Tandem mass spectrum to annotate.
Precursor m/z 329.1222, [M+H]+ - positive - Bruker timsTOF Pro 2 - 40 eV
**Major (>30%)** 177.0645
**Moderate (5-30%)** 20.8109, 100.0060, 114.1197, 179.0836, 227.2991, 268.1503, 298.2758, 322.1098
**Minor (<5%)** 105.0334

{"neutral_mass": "328.1147", "precursor_ion": "C14H16F3N4O2+", "fragments": "105.0334 C7H5O+", "formula": "C14H15F3N4O2", "rdbe": "8", "groups": "amide; piperidine; pyrimidine; trifluoromethyl", "smiles": "Cc1cc(C(F)(F)F)nc(C(=O)N2CCCC3CC32C(N)=O)n1"}
